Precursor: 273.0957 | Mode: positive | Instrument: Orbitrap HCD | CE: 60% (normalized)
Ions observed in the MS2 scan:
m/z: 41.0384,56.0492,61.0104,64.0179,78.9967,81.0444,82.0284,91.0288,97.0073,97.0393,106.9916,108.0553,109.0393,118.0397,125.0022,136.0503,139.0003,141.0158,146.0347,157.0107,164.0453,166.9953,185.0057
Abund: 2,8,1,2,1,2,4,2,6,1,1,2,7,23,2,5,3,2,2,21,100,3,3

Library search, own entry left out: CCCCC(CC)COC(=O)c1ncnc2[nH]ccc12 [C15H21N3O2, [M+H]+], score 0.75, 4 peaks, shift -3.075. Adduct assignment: [M+H]+. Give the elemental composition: C11H11F3N4O. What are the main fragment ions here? 118.0397 C6H4N3+; 82.0284 C4H4NO+; 56.0492 C3H6N+. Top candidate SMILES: CCN(CC(F)(F)F)C(=O)c1cn2cccnc2n1.
